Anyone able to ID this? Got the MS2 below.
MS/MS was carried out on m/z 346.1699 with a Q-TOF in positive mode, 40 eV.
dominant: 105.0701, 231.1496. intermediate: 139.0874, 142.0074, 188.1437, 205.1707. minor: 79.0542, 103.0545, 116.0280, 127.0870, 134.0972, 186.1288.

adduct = [M+H]+
neutral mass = 345.1623
precursor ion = C17H24N5OS+
fragments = 231.1496 C14H19N2O+, 205.1707 C13H21N2+, 188.1437 C13H18N+, 186.1288 C13H16N+, 142.0074 C4H4N3OS+, 139.0874 C7H11N2O+, 105.0701 C8H9+, 79.0542 C6H7+
formula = C17H23N5OS
rdbe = 9
groups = tertiary amine, urea, benzene ring, piperidine
smiles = Cc1nnc(NC(=O)NC2CCN(CCc3ccccc3)CC2)s1
